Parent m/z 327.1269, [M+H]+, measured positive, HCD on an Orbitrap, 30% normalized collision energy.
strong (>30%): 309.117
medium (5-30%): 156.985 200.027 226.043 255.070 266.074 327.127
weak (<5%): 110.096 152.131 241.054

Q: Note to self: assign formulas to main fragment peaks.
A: 309.117 C16H19ClFN2O+; 266.074 C14H14ClFNO+; 226.043 C11H10ClFNO+
Q: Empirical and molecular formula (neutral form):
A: C16H20ClFN2O2
Q: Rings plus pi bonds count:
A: 7
Q: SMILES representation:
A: O=C(c1c(F)cccc1Cl)N1CCN(CC(O)C2CC2)CC1
